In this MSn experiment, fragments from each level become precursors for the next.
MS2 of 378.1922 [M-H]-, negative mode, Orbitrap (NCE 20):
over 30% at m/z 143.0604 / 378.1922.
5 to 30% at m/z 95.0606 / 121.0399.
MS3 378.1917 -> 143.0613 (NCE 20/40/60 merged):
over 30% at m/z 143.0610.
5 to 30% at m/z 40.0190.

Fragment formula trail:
C21H24N5O2- -(C12H17N3O2)-> C9H7N2-
What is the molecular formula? C21H25N5O2
Proposed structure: Cc1cc(CC(=O)NC2CC(Cn3ccnc3-c3ccccc3)CC2O)n[nH]1
